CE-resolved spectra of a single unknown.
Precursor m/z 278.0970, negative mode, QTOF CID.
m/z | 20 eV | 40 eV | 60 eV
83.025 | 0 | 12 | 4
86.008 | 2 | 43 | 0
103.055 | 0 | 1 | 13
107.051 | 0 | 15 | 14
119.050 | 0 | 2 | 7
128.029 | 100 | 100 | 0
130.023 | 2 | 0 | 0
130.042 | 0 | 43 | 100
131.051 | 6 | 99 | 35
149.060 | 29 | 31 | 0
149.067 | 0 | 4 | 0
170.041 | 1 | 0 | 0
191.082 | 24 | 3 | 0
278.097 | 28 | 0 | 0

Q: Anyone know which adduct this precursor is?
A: [M-H]-
Q: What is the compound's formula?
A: C13H17N3O2S
Q: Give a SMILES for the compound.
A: CCc1nsc(NC(CO)Cc2ccc(O)cc2)n1
